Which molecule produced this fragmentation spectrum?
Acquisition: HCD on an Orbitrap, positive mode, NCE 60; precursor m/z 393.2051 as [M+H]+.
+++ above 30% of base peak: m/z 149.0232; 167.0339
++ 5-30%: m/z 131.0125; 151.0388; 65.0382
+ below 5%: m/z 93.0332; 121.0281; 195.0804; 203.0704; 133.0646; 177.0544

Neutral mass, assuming [M+H]+: 393.2051 - 1.0073 = 392.1978 Da.
Candidates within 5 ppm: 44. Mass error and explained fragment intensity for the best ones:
C23H30F2OS -1.8 ppm, 93%
C25H28O4 -2.4 ppm, 100%
C20H31F3O2S -4.7 ppm, 94%
Given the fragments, C25H28O4 is the most plausible formula (-2.4 ppm; RDBE 12).
Peak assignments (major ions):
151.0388 C8H7O3+, loss of C17H22O
149.0232 C8H5O3+, loss of C17H24O
131.0125 C8H3O2+, loss of C17H26O2
121.0281 C7H5O2+, loss of C18H24O2
93.0332 C6H5O+, loss of C19H24O3
65.0382 C5H5+, loss of C20H24O4
Fragmentation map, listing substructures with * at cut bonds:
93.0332 *c1ccc(O)c(*)c1
Answer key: Glabrol (C25H28O4); SMILES CC(C)=CCc1cc(C2CC(=O)c3ccc(O)c(CC=C(C)C)c3O2)ccc1O
To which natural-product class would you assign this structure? Shikimates and Phenylpropanoids > Flavonoids
